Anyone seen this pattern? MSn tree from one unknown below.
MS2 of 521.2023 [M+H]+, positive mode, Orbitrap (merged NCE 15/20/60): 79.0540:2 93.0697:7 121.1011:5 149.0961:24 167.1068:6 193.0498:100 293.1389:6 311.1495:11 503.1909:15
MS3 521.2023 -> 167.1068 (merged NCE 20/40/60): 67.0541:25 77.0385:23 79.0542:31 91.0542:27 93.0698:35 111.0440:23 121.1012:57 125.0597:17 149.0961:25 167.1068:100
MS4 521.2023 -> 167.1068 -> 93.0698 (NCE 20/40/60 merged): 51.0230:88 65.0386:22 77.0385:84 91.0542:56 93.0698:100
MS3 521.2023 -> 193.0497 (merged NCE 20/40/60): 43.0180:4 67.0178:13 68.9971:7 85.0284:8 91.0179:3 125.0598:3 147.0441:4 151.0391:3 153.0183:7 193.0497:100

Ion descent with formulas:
C26H33O11+ -(C16H18O9)-> C10H15O2+ -(C3H6O2)-> C7H9+
C26H33O11+ -(C16H24O7)-> C10H9O4+
{"formula": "C26H32O11", "np_class": "Polyketides > Chromanes", "name": "cypellocarpin C", "smiles": "c12cc(OC3OC(COC(=O)C4=CCC(C(C)(C)O)CC4)C(O)C(O)C3O)cc(O)c1c(=O)cc(C)o2", "reported_from": "Eucalyptus cypellocarpa, Eucalyptus camaldulensis, Eucalyptus globulus"}
